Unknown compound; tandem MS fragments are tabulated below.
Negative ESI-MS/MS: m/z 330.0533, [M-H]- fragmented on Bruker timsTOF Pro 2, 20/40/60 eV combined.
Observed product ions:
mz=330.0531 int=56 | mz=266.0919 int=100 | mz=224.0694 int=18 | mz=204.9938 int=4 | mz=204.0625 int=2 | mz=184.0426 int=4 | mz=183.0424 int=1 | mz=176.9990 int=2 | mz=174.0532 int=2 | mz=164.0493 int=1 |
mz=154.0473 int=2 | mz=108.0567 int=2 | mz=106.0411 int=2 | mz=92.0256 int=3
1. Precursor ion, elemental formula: C13H11F3N3O2S-
2. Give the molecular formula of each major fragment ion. 204.9938 C8H4F3OS-
3. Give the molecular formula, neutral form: C13H12F3N3O2S
4. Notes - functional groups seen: sulfonamide, benzene ring, pyrimidine, trifluoromethyl
5. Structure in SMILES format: Cc1ccnc(NS(=O)(=O)c2ccc(C(F)(F)F)cc2C)n1
